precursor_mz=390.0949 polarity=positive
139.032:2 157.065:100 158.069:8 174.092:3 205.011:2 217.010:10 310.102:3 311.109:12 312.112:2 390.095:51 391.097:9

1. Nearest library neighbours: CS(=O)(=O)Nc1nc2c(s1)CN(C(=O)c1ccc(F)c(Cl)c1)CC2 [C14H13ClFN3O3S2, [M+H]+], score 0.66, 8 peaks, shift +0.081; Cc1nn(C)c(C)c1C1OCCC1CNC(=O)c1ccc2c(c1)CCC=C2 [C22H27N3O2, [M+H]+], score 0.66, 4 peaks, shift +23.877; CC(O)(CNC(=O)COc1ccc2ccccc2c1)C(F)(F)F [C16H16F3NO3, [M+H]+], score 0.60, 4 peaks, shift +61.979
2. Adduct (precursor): [M+H]+
3. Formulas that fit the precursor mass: C11H17ClN9O3P (-1.1 ppm), C18H19N3O3S2 (+2.2 ppm), C21H13ClFN5 (+8.4 ppm), C11H17F6NO7 (-8.5 ppm); 159 CHNOPSFCl formulas within 10 ppm
4. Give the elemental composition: C18H19N3O3S2
5. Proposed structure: CS(=O)(=O)Nc1nc2c(s1)CN(C(=O)c1ccc3c(c1)CCC=C3)CC2
6. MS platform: Bruker timsTOF Pro 2
7. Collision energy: 20 eV
8. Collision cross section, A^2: 200.2
